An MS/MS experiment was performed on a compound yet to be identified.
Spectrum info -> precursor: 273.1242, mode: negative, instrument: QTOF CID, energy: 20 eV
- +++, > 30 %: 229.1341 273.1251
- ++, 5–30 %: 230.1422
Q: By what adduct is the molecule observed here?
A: [M-H]-
Q: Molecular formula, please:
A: C15H18N2O3
Q: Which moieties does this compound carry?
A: carboxylic acid, amide, aniline nitrogen, benzene ring, pyrrolidine
Q: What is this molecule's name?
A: 2-{[2-(pyrrolidin-1-yl)phenyl]carbamoyl}cyclopropane-1-carboxylic acid
Q: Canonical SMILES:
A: O=C(O)C1CC1C(=O)Nc1ccccc1N1CCCC1
